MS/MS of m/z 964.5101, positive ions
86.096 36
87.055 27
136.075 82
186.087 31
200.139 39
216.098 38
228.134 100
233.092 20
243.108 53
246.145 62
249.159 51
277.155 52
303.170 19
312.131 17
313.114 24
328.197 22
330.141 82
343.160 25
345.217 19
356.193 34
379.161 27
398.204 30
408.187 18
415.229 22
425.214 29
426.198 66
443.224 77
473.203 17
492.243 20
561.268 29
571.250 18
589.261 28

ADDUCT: [M+H]+
FORMULA: C43H69N11O14
PRECURSOR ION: C43H70N11O14+
FRAGMENTS: 277.155 C15H21N2O3+; 249.159 C14H21N2O2+; 246.145 C10H20N3O4+; 228.134 C10H18N3O3+; 136.075 C8H10NO+
GROUPS: carboxylic acid; amide; phenol; alcohol; primary amine; benzene ring
NAME: Carcinoembryonic Antigen CEA
SMILES: CC(C)CC(NC(=O)C(CC(N)=O)NC(=O)C(CC(C)C)NC(=O)C(CC(N)=O)NC(=O)C(C)NC(=O)CNC(=O)C(CO)NC(=O)C(CC(C)C)NC(=O)C(N)Cc1ccc(O)cc1)C(=O)O
INSTRUMENT: Orbitrap ID-X
COLLISION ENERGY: NCE 30
